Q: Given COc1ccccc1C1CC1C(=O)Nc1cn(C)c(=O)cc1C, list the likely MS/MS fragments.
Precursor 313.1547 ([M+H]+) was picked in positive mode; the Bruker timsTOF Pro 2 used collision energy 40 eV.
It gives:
122.061 : 7 <C7H8NO+>, 123.056 : 7 <C6H7N2O+>, 124.064 : 7 <C6H8N2O+>, 138.079 : 81 <C7H10N2O+>, 139.087 : 80 <C7H11N2O+>, 140.072 : 6, 147.081 : 13 <C10H11O+>, 160.053 : 15 <C10H8O2+>, 161.060 : 7 <C10H9O2+>, 165.067 : 100 <C8H9N2O2+>, 179.082 : 26 <C9H11N2O2+>, 313.156 : 16 <C18H21N2O3+>
Collision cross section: 181.5
